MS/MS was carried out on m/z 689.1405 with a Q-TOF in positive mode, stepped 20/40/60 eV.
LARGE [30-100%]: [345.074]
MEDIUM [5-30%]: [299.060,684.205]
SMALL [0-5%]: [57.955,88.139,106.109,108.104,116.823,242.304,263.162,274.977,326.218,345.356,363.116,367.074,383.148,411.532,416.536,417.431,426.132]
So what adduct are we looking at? [2M+H]+. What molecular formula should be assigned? C17H16N2O2S2. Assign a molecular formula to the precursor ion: C34H33N4O4S4+. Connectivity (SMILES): COc1cccc(Cc2nc3sc4c(c3c(=O)[nH]2)CCSC4)c1. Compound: 5-[(3-methoxyphenyl)methyl]-8,11-dithia-4,6-diazatricyclo[7.4.0.0,2,7]trideca-1(9),2(7),5-trien-3-one.
